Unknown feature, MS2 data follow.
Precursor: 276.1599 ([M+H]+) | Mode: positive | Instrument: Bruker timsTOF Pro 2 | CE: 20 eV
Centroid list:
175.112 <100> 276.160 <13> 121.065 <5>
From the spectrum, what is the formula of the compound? C16H21NO3. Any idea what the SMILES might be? COc1cccc(C2(C(=O)N3CC(O)C3)CCCC2)c1. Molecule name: 1-[1-(3-methoxyphenyl)cyclopentanecarbonyl]azetidin-3-ol.
